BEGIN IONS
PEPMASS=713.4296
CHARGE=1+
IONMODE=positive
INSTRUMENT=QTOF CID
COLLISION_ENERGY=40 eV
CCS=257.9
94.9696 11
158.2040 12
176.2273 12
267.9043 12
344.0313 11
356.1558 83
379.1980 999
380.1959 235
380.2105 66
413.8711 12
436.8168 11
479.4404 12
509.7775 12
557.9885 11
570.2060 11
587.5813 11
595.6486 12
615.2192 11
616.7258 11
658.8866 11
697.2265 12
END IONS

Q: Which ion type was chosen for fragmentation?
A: [2M+H]+
Q: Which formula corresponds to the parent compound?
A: C21H28N2O3
Q: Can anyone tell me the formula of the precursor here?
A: C42H57N4O6+
